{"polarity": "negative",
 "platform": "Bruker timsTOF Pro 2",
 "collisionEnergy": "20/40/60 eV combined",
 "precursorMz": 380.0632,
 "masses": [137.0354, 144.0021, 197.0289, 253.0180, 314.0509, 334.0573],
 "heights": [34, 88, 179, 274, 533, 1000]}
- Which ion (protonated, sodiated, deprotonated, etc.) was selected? [M+HCOO]-
- Give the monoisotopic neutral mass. 335.0648
- Assign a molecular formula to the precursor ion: C14H14ClF3N3O4-
- Label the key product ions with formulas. 334.0573 C13H12ClF3N3O2-, 314.0509 C13H11ClF2N3O2-, 253.0180 C11H7ClFN2O2-, 197.0289 C9H7ClFN2-, 144.0021 C6H4ClFN-, 137.0354 C6H5N2O2-
- NEUTRAL_LOSSES: CH2O2 (formic acid from the adduct) to 334.0573
- Composition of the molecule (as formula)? C13H13ClF3N3O2
- Unsaturation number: 7
- Structural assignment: O=C(NCC(F)F)NC1CCN(c2ccc(Cl)c(F)c2)C1=O
